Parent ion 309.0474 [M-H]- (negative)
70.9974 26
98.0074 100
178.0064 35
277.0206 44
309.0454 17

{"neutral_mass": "310.0543", "candidate_formulas": "C11H18O6S2 (+0.6 ppm), C14H15ClN2O2S (+1.3 ppm), C13H4F2N8 (+6.4 ppm); 82 CHNOPSFCl formulas within 10 ppm", "formula": "C14H15ClN2O2S", "fragments": "277.0206 C13H10ClN2OS-, 178.0064 C9H5ClNO-, 98.0074 C4H4NS-", "name": "N-[1-(4-chlorophenyl)-2-methoxyethyl]-4-methyl-1,3-thiazole-5-carboxamide", "smiles": "COCC(NC(=O)c1scnc1C)c1ccc(Cl)cc1", "instrument": "Bruker timsTOF Pro 2", "collision_energy": "20 eV", "ccs": "173.1"}
